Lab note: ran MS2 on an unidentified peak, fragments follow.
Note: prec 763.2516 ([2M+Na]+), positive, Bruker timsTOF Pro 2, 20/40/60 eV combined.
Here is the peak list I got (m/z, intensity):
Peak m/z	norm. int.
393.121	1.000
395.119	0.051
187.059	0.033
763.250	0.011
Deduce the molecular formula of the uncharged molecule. C18H19ClN6O. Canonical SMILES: C=CCn1cc(CNC(=O)N2CCn3c(cc4c(Cl)cccc43)C2)nn1.
